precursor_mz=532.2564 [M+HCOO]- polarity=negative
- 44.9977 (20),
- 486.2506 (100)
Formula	C28H33N5O3
Fragments	486.2506 C28H32N5O3-
Smiles	CCN(CC)c1ncnc2c(-c3ccccc3)cn(CC(=O)NCCc3ccc(OC)c(OC)c3)c12
Instrument	Orbitrap ID-X
Collision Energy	20% (normalized)
